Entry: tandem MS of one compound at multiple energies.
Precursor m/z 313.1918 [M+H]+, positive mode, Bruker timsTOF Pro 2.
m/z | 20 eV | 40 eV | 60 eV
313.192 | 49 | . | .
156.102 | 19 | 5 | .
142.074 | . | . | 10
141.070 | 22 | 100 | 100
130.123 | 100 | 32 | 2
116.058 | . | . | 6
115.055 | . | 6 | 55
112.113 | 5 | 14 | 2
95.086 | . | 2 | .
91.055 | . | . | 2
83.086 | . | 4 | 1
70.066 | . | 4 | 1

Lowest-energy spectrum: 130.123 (C7H16NO+) on top. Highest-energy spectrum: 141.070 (C11H9+) on top.
Question: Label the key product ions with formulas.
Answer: 156.102 C8H14NO2+; 141.070 C11H9+; 130.123 C7H16NO+; 112.113 C7H14N+
Question: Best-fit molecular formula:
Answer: C19H24N2O2
Question: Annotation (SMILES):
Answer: CC1(CO)CCN(C(=O)NCc2ccc3ccccc3c2)CC1
Question: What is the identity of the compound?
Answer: 4-(hydroxymethyl)-4-methyl-N-[(naphthalen-2-yl)methyl]piperidine-1-carboxamide
